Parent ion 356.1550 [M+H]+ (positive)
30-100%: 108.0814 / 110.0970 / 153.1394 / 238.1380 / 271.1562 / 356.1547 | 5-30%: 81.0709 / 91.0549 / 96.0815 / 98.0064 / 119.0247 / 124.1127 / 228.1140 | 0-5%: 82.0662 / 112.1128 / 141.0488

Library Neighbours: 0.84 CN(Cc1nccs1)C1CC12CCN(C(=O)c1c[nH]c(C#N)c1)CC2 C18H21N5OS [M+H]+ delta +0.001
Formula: C18H21N5OS
Fragments: 271.1562 C15H19N4O+; 153.1394 C9H17N2+; 110.0970 C7H12N+
Rdbe: 11
Smiles: CN(Cc1nccs1)C1CC12CCN(C(=O)c1cc(C#N)c[nH]1)CC2
Instrument: Bruker timsTOF Pro 2
Collision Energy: stepped 20/40/60 eV
Ccs: 185.3
